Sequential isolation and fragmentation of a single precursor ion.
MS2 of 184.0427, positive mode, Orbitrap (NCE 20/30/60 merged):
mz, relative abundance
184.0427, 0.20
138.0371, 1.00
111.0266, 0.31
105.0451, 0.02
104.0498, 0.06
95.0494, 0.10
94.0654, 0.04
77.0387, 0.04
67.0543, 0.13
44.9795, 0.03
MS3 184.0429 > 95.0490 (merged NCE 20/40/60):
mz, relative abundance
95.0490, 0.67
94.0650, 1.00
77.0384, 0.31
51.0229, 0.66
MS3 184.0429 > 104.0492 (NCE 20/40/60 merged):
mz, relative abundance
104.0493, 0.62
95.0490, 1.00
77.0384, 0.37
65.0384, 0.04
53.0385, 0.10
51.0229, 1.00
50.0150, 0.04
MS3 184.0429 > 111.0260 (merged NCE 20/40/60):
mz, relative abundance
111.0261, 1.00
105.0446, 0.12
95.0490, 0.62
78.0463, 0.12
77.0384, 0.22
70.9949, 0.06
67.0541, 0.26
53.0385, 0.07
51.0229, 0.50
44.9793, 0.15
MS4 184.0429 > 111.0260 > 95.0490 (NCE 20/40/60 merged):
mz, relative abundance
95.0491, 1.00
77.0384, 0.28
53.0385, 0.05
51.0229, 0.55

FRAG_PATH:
C8H10NO2S+ -(C2H3NO2)-> C6H7S+
adduct: [M+H]+
formula: C8H9NO2S
smiles: O=C(O)C1CCCc2scnc21
